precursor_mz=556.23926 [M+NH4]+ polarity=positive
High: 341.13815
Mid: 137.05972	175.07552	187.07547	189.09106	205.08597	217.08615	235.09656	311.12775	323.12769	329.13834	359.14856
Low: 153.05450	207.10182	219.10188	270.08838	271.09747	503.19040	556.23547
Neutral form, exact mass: 538.2050. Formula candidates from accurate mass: C21H31FN10O2S2 (-0.5 ppm), C26H34O12 (+0.8 ppm), C26H38Cl2F2O5 (-1.9 ppm), C31H27F5N2O (+2.0 ppm), C25H30ClF3N6O2 (-3.1 ppm); 228 CHNOPSFCl formulas within 5 ppm. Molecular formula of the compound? C26H34O12. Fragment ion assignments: 359.14856 C20H23O6+; 341.13815 C20H21O5+; 329.13834 C19H21O5+. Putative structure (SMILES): COc1cc(C(O)C2COC(c3ccc(OC4OC(CO)C(O)C(O)C4O)c(OC)c3)C2CO)ccc1O. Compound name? challenge-125. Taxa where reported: Saussurea laniceps. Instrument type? Orbitrap ID-X. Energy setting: NCE 15%.
